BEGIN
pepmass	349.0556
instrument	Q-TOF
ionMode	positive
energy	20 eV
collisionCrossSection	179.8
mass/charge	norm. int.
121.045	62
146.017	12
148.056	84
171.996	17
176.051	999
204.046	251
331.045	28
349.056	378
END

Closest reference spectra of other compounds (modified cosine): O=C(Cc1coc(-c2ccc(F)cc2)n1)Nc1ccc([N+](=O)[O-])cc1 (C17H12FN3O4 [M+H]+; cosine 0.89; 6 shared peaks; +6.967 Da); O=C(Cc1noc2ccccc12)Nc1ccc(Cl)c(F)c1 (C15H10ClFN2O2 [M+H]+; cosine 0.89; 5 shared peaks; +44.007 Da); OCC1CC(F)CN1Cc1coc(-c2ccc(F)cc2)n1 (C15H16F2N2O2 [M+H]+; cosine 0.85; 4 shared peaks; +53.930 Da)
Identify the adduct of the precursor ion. [M+H]+
Composition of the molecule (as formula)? C17H11ClF2N2O2
Assigned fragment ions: 204.046 C11H7FNO2+, 148.056 C9H7FN+
Compound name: N-(2-chloro-5-fluorophenyl)-2-[2-(4-fluorophenyl)-1,3-oxazol-4-yl]acetamide
Write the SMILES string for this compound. O=C(Cc1coc(-c2ccc(F)cc2)n1)Nc1cc(F)ccc1Cl
